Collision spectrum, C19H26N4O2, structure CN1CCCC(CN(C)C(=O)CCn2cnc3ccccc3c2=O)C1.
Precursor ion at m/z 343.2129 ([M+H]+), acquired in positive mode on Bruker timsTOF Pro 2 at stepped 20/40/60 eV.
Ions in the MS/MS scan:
	98.097=4% = C6H12N+
	110.097=3% = C7H12N+
	112.113=19% = C7H14N+
	143.155=2% = C8H19N2+
	147.056=20% = C8H7N2O+
	197.166=68% = C11H21N2O+
	201.067=4% = C11H9N2O2+
	343.214=100% = C19H27N4O2+
CCS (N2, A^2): 178.9
